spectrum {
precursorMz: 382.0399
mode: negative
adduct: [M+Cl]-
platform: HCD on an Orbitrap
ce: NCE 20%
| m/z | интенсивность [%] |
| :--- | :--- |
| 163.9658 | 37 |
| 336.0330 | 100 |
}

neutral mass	347.0707
candidate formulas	C12H18N3O5PS (+0.1 ppm), C19H10FN3O3 (-0.3 ppm), C13H18ClN3O4S (-0.4 ppm), C7H10F5N9S (+1.4 ppm), C12H10FN9OS (-2.3 ppm); 52 CHNOPSFCl formulas within 5 ppm
formula	C13H18ClN3O4S
groups	amide, sulfonamide, pyridine, pyrrolidine, aryl chloride
smiles	CN(CC(=O)N1CCC(Oc2ccncc2Cl)C1)S(C)(=O)=O
